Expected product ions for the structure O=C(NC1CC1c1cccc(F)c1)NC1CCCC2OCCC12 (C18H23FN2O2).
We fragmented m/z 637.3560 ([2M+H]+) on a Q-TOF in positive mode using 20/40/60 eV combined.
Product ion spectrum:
107.086 ... 6
109.045 ... 5 <C7H6F+>
125.097 ... 7 <C8H13O+>
135.061 ... 11 <C9H8F+>
142.123 ... 20 <C8H16NO+>
152.087 ... 69 <C9H11FN+>
162.055 ... 5 <C9H8NO2+>
319.182 ... 100 <C18H24FN2O2+>
Ion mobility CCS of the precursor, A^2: 259.0
